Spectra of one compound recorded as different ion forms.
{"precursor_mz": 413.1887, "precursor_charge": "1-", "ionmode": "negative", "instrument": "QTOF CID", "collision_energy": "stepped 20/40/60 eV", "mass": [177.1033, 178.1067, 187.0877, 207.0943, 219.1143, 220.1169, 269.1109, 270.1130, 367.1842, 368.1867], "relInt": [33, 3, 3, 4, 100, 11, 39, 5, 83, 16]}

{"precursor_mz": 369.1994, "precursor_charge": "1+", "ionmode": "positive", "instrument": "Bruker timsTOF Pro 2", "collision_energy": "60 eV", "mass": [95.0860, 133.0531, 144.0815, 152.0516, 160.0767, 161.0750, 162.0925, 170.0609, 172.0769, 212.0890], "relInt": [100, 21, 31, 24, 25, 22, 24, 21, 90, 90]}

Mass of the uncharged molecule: 368.1905 from 413.1887 as [M+HCOO]-, 368.1921 from 369.1994 as [M+H]+.
Write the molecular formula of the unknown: C19H26F2N2O3
Can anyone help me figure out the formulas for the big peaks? from the [M+HCOO]- precursor, 367.1842 C19H25F2N2O3-; 269.1109 C13H15F2N2O2-; 219.1143 C12H15N2O2-; 207.0943 C11H12FN2O-; 177.1033 C10H13N2O-
Structure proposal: O=C(CC1(O)CCCCC1)NC1CCN(c2ccccc2OC(F)F)C1
